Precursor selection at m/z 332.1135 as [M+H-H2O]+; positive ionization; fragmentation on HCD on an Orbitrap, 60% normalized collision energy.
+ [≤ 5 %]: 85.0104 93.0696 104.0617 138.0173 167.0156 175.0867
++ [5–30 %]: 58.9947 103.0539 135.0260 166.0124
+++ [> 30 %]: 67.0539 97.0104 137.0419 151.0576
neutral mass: 349.1170
precursor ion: C18H22NOS2+
formula: C18H23NO2S2
groups: amide; alcohol; thiophene
smiles: CC(O)(CNC(=O)C1(c2cccs2)CCCC1)Cc1ccsc1
